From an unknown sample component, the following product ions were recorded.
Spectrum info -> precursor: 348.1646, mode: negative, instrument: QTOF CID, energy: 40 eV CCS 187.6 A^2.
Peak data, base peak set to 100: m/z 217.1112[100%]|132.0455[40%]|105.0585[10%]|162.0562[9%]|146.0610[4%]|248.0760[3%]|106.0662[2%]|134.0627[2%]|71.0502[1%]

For [M-H]- the neutral molecule weighs 348.1646 + 1.0073 = 349.1719.
Accurate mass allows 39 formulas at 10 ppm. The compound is C19H27NO3S (+2.0 ppm, 7 rings plus double bonds).
Product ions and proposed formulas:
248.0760 C13H14NO2S-, loss of C6H12O
217.1112 C13H15NO2-, loss of C6H11OS
162.0562 C9H8NO2-, loss of C10H18OS
146.0610 C9H8NO-, loss of C10H18O2S
132.0455 C8H6NO-, loss of C11H20O2S
105.0585 C7H7N-, loss of C12H19O3S
Matched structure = N-{3-[(cyclohexanesulfinyl)methyl]phenyl}-2-(cyclopropylmethoxy)acetamide, C19H27NO3S, O=C(COCC1CC1)Nc1cccc(CS(=O)C2CCCCC2)c1
